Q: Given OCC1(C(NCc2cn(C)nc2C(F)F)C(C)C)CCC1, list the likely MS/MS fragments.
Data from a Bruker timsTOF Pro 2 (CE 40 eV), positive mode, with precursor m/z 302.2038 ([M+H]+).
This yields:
(162.0847 26)
(145.0577 1000)
(122.0717 51)
(95.0605 28)
(81.0698 123)
(79.0540 32)
